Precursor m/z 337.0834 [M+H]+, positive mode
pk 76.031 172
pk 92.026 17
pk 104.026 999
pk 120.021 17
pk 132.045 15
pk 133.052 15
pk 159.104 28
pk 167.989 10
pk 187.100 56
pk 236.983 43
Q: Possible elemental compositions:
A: C15H19ClF2O2S (-0.3 ppm), C13H15F3N2O3S (+1.7 ppm), C9H15F3N2O8 (-5.7 ppm), C11H15ClF2N6S (+7.7 ppm), C11H19ClF2O7 (-7.8 ppm); 105 CHNOPSFCl formulas within 10 ppm
Q: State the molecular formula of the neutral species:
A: C13H15F3N2O3S
Q: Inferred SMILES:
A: NC1CCCN(C(=O)c2ccc(S(=O)(=O)C(F)(F)F)cc2)C1
Q: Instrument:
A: Bruker timsTOF Pro 2
Q: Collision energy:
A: 60 eV
Q: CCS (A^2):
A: 179.7
